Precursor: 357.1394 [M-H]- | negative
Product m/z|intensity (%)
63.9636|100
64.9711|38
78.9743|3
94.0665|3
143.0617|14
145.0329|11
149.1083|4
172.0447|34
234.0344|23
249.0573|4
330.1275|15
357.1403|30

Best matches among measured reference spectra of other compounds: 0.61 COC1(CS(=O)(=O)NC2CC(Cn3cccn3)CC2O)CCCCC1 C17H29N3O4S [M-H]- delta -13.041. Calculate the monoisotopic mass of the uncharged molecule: 358.1463. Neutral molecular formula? C18H22N4O2S. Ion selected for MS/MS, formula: C18H21N4O2S-. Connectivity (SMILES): CC(NS(=O)(=O)CC1(C#N)CCCC1)c1cccc(-n2cccn2)c1. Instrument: Bruker timsTOF Pro 2. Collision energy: 40 eV. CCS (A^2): 187.5.
